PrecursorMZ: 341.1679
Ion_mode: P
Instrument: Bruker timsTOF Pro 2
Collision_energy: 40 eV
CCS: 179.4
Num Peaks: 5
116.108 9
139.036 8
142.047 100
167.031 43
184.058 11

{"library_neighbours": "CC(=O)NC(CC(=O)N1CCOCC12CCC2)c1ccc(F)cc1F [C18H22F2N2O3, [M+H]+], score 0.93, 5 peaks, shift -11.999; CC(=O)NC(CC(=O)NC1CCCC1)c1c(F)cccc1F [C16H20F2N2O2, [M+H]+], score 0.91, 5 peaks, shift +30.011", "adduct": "[M+H]+", "candidate_formulas": "C17H22F2N2O3 (+2.3 ppm), C14H27Cl2FN4 (+2.8 ppm), C15H19F3N6 (-5.0 ppm), C12H25FN4O4S (+7.6 ppm), C15H21F5N2O (+9.5 ppm); 45 CHNOPSFCl formulas within 10 ppm", "formula": "C17H22F2N2O3", "fragments": "184.058 C9H8F2NO+; 167.031 C9H5F2O+; 142.047 C7H6F2N+; 139.036 C8H5F2+; 116.108 C6H14NO+", "smiles": "CCC1CN(C(=O)CC(NC(C)=O)c2c(F)cccc2F)CCO1"}
